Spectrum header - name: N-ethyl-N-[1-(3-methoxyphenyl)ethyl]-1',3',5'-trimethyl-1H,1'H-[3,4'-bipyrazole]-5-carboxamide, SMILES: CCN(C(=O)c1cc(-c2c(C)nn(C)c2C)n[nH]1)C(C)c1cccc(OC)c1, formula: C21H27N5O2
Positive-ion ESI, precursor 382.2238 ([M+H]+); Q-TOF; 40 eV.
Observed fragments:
strong (>30%): 203.0938 [C10H11N4O+]
medium (5-30%): 135.0813 [C9H11O+] 147.0927 175.0881
weak (<5%): 132.0694
